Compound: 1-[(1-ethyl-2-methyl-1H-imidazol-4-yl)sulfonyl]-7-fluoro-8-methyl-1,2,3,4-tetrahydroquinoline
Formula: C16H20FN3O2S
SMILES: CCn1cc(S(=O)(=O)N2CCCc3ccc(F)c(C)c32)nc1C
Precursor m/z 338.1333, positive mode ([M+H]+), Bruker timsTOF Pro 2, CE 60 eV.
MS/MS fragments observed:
164.088,999 <C10H11FN+> / 150.072,340 <C9H9FN+> / 149.065,182 / 148.057,80 <C9H7FN+> / 135.050,73 / 136.056,40 <C8H7FN+> / 144.082,40
